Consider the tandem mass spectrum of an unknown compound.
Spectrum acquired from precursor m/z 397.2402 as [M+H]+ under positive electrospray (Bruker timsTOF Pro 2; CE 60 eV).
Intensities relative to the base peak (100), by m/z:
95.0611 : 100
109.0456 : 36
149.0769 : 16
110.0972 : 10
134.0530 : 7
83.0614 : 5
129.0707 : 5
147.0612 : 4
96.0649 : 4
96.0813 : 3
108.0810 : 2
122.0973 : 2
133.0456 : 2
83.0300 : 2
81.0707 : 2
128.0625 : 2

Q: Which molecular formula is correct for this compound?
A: C23H29FN4O
Q: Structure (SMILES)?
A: Cn1ccnc1CN(C(=O)C1CC(c2ccc(F)cc2)C1)C1CC12CCNCC2
